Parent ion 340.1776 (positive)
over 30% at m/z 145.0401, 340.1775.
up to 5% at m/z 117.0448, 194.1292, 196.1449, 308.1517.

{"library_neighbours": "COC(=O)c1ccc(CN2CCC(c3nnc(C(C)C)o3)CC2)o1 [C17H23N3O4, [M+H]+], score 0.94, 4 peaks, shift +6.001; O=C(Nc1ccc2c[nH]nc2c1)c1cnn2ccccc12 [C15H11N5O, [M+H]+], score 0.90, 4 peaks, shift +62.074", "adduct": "[M+H]+", "neutral_mass": "339.1695", "formula": "C18H21N5O2", "precursor_ion": "C18H22N5O2+", "smiles": "COCC1CN(C(=O)c2ccc3[nH]cnc3c2)CC1c1cnn(C)c1", "instrument": "Bruker timsTOF Pro 2", "collision_energy": "20 eV", "ccs": "187.0"}
